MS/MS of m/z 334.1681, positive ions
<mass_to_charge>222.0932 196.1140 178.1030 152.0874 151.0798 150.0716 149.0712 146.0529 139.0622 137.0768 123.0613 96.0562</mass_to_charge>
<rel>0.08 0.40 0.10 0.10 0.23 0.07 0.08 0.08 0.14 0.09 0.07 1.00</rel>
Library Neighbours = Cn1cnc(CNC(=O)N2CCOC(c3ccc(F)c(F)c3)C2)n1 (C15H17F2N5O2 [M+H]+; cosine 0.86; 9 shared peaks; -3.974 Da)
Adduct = [M+H]+
Formula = C16H20FN5O2
Fragments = 196.1140 C11H15FNO+; 178.1030 C11H13FN+; 152.0874 C9H11FN+; 151.0798 C9H10FN+; 96.0562 C4H6N3+
Groups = urea; benzene ring; morpholine; aryl fluoride
Smiles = Fc1ccc(C2CN(C(=O)NCc3ncn(C)n3)CCO2)cc1C
Instrument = Bruker timsTOF Pro 2
Collision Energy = 40 eV
Ccs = 182.2
